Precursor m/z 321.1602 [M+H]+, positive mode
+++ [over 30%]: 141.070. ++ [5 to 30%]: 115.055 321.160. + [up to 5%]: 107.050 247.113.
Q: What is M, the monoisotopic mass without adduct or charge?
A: 320.1525
Q: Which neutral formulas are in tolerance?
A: C13H25F4O2P (+0.3 ppm), C20H20N2O2 (+1.4 ppm), C9H23ClF2N6O2 (-3.1 ppm), C14H22F2N2O4 (-5.7 ppm), C13H25N2O5P (+8.8 ppm); 35 CHNOPSFCl formulas within 10 ppm
Q: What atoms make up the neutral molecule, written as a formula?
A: C20H20N2O2
Q: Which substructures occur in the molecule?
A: phenol; urea; benzene ring
Q: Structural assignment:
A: CN(Cc1ccc2ccccc2c1)C(=O)NCc1cccc(O)c1
Q: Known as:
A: 1-[(3-hydroxyphenyl)methyl]-3-methyl-3-[(naphthalen-2-yl)methyl]urea
Q: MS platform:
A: Bruker timsTOF Pro 2
Q: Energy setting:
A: 20/40/60 eV combined
Q: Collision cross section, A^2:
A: 177.0
